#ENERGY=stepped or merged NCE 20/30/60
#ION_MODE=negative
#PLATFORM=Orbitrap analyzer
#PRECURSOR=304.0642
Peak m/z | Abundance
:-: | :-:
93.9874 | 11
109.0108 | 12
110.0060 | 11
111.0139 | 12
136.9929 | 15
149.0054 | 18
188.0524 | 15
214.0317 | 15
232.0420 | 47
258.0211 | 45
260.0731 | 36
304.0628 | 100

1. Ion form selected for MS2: [M-H]-
2. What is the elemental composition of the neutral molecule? C15H15NO4S
3. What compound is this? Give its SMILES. CCOC(=O)c1c(C)[nH]c(=O)c(Sc2ccccc2)c1O
